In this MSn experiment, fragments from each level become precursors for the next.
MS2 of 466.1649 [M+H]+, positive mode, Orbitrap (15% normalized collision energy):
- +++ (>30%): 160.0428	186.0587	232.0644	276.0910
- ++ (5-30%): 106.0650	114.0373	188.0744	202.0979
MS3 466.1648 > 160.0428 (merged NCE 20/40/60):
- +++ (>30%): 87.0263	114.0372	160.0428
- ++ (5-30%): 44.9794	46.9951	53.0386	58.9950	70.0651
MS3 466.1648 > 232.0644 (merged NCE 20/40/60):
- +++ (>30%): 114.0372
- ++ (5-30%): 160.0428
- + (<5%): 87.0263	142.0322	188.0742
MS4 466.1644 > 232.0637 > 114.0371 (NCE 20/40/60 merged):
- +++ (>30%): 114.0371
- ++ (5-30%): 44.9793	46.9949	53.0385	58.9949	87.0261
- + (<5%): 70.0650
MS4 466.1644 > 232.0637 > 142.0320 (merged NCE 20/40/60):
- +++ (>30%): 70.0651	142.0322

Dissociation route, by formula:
C21H28N3O7S+ -(C15H18N2O5)-> C6H10NO2S+
C21H28N3O7S+ -(C12H14N2O3)-> C9H14NO4S+ -(C4H6O4)-> C5H8NS+
C21H28N3O7S+ -(C12H14N2O3)-> C9H14NO4S+ -(C3H6O3)-> C6H8NOS+
FORMULA	C21H27N3O7S
CLASS	Beta lactams
SMILES	CCOC(=O)OC(C)OC(=O)C1N2C(=O)C(NC(=O)C(N)c3ccccc3)C2SC1(C)C
NAME	bacampicillin
